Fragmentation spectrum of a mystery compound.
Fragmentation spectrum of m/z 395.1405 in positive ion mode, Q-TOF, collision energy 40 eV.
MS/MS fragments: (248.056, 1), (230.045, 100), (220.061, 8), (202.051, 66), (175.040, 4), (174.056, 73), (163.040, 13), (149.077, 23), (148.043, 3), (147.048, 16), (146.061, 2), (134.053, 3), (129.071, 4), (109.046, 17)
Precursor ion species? [M+H]+. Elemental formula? C22H19FN2O4. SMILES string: O=C(NC1CC(c2ccccc2F)C1)c1ncoc1-c1ccc2c(c1)OCCO2. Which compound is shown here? 5-(2,3-dihydro-1,4-benzodioxin-6-yl)-N-[(1r,3r)-3-(2-fluorophenyl)cyclobutyl]-1,3-oxazole-4-carboxamide.
